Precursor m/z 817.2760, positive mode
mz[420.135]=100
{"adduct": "[2M+Na]+", "neutral_mass": "397.1438", "formula": "C21H20FN3O4", "precursor_ion": "C42H40F2N6NaO8+", "instrument": "Bruker timsTOF Pro 2", "collision_energy": "40 eV", "ccs": "270.6"}
